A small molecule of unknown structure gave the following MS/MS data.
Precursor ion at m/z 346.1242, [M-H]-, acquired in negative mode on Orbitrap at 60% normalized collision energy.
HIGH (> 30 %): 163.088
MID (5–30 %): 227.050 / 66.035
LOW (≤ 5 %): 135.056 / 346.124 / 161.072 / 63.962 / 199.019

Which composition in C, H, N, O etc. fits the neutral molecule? C17H21N3O3S
Molecule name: 2-ETHYL-N-(2-ETHYLPHENYL)-1-OXO-1H,2H,3H,4H-PYRROLO[1,2-A]PYRAZINE-7-SULFONAMIDE
Can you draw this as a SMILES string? CCc1ccccc1NS(=O)(=O)c1cc2n(c1)CCN(CC)C2=O
